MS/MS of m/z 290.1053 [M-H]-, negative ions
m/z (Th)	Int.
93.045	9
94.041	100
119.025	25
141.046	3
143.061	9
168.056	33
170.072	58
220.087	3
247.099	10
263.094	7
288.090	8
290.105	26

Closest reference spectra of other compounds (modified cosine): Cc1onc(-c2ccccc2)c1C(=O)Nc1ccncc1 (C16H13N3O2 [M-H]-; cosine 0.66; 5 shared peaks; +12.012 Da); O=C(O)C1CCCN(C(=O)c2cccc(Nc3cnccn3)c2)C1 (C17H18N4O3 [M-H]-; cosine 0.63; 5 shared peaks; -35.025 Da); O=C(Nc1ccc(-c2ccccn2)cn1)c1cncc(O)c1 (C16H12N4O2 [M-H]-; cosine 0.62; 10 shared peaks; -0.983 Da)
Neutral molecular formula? C16H13N5O
Peak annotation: 170.072 C10H8N3-; 168.056 C10H6N3-; 119.025 C6H3N2O-; 94.041 C4H4N3-; 93.045 C5H5N2-
Any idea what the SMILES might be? O=C(Nc1ccncc1)c1cccc(Nc2cnccn2)c1
Instrument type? Bruker timsTOF Pro 2
Energy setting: 40 eV
CCS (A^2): 173.8
